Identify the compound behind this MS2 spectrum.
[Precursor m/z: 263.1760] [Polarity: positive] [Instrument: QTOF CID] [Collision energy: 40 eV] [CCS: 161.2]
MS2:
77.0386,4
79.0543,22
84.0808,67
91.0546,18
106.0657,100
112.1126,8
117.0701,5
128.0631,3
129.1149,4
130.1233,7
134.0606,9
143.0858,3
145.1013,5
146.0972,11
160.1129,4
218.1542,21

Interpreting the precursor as [M+H]+ gives M = 263.1760 - 1.0073, i.e. 262.1687 Da.
Formula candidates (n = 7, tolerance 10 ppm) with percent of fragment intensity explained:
C8H22N8S -0.3 ppm, 37%
C12H23FN2O3 -2.1 ppm, 37%
C15H22N2O2 +2.3 ppm, 100%
C10H23ClN6 +5.5 ppm, 33%
C8H19FN8O +8.2 ppm, 55%
Scoring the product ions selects C15H22N2O2 (mass error +2.3 ppm, RDBE 6).
MS2 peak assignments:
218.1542 C14H20NO+, loss of formamide (or NH3 + CO) (CH3NO)
146.0972 C10H12N+, loss of C5H11NO2
134.0606 C8H8NO+, loss of C7H15NO
106.0657 C7H8N+, loss of C8H15NO2
91.0546 C7H7+, loss of C8H16N2O2; benzyl/tropylium
84.0808 C5H10N+, loss of C10H13NO2
79.0543 C6H7+, loss of C9H16N2O2
Structural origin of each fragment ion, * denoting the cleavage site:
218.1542 *C(c1ccccc1)N1CC(C)OC(C)(C)C1
134.0606 *C(C(N)=O)c1ccccc1
91.0546 *C(*)c1ccccc1
79.0543 *c1ccccc1
What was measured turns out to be CC1CN(C(C(N)=O)c2ccccc2)CC(C)(C)O1, i.e. C15H22N2O2.
